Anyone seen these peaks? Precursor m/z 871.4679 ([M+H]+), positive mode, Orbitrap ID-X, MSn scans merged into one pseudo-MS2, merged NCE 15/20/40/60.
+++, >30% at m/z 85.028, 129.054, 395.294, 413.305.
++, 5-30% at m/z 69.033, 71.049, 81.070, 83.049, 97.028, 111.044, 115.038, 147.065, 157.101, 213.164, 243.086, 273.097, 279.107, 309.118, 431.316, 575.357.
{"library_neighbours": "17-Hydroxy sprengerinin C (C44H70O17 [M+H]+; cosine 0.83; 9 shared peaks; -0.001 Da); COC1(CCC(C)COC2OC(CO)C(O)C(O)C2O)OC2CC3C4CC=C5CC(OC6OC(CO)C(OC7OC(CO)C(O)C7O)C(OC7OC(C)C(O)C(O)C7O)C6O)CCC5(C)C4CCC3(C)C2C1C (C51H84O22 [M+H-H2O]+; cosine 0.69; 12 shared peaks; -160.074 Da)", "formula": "C44H70O17", "precursor_ion": "C44H71O17+", "fragments": "413.305 C27H41O3+; 395.294 C27H39O2+; 147.065 C6H11O4+; 129.054 C6H9O3+; 85.028 C4H5O2+", "smiles": "CC1CCC2(OC1)OC1CC3C4CC=C5CC(OC6OC(CO)C(OC7OC(CO)C(O)C7O)C(O)C6OC6OC(C)C(O)C(O)C6O)CCC5(C)C4CCC3(C)C1(O)C2C", "name": "PolyphyllinH"}
